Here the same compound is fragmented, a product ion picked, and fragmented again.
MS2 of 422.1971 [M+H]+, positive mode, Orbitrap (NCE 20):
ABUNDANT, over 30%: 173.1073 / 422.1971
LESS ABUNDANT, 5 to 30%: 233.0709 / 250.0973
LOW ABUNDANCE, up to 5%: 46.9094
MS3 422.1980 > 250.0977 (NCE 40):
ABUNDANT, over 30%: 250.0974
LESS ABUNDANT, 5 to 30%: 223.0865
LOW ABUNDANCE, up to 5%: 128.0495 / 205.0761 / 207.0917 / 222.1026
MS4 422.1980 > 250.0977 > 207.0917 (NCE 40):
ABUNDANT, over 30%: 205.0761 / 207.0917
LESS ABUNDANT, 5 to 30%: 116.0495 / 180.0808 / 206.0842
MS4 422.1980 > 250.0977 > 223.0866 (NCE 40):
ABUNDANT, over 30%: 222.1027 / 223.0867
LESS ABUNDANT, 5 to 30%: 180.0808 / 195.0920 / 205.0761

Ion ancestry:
C26H24N5O+ -(C11H12N2)-> C15H12N3O+ -(CHNO)-> C14H11N2+
C26H24N5O+ -(C11H12N2)-> C15H12N3O+ -(CHN)-> C14H11N2O+
Question: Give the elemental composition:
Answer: C26H23N5O
Question: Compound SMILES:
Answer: CC(C)C(NC(=O)c1cc(-c2cccnc2)nc2ccccc12)c1nc2ccccc2[nH]1
